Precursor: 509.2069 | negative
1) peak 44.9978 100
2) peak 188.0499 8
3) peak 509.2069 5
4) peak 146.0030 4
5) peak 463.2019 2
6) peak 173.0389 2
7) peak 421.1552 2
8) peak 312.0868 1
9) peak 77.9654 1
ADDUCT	[M+HCOO]-
NEUTRAL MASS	464.2093
FORMULA	C22H32N4O5S
SMILES	COc1ccc(CCNC(=O)C2CCN(S(=O)(=O)c3cn(C(C)C)cn3)CC2)cc1OC
NAME	N-[2-(3,4-DIMETHOXYPHENYL)ETHYL]-1-{[1-(PROPAN-2-YL)-1H-IMIDAZOL-4-YL]SULFONYL}PIPERIDINE-4-CARBOXAMIDE
INSTRUMENT	Orbitrap ID-X, MSn scans merged into one pseudo-MS2
COLLISION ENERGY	NCE 15/20/40/60 merged
